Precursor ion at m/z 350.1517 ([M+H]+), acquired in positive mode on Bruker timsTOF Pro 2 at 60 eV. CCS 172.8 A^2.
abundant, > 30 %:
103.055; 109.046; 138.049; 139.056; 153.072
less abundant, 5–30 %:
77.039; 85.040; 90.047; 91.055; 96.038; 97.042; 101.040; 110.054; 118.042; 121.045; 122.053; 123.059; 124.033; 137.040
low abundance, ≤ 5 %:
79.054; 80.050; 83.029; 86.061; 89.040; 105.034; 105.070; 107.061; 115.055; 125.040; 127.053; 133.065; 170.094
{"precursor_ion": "C17H21FN3O4+", "fragments": "153.072 C9H10FO+; 139.056 C8H8FO+; 109.046 C7H6F+; 85.040 C3H5N2O+; 77.039 C6H5+", "formula": "C17H20FN3O4", "rdbe": "9", "smiles": "COc1cccc(CCC(=O)NC2COCC2Oc2cn[nH]c2)c1F", "name": "3-(2-fluoro-3-methoxyphenyl)-N-[(3S,4S)-4-(1H-pyrazol-4-yloxy)oxolan-3-yl]propanamide"}
